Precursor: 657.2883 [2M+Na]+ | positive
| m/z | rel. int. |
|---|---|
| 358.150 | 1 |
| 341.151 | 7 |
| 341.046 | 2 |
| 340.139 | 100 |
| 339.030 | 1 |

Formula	C15H19N5O3
Instrument	Bruker timsTOF Pro 2
Collision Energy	20 eV
Ccs	264.5
